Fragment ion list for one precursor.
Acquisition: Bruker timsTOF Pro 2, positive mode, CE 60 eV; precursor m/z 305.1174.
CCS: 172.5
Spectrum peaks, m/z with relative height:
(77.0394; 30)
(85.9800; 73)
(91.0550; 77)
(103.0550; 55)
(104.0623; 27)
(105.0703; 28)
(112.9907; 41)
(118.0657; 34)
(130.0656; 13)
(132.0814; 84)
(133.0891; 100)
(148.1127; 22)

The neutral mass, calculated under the [M+H]+ assumption, is 305.1174 - 1.0073 = 304.1101 Da.
Formula: C15H17ClN4O, +3.4 ppm, RDBE 9 (one of 51 candidates at 10 ppm).
Product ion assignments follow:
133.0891 C9H11N+, loss of C6H7ClN3O
132.0814 C9H10N+, loss of C6H8ClN3O
118.0657 C8H8N+, loss of C7H10ClN3O
112.9907 C4H2ClN2+, loss of C11H16N2O
105.0703 C8H9+, loss of C7H9ClN4O
104.0623 C8H8+, loss of C7H10ClN4O
103.0550 C8H7+, loss of C7H11ClN4O
91.0550 C7H7+, loss of C8H11ClN4O; benzyl/tropylium
77.0394 C6H5+, loss of C9H13ClN4O; phenyl
The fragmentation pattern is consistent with CN(C)CC(NC(=O)c1ncncc1Cl)c1ccccc1, formula C15H17ClN4O.
